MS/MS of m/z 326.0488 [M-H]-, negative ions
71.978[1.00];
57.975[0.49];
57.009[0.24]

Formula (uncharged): C12H14ClN5O2S. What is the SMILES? Cc1c(Cl)c(C(=O)NNC(=S)NCc2ccco2)nn1C. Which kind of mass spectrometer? Orbitrap ID-X. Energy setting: NCE 60.
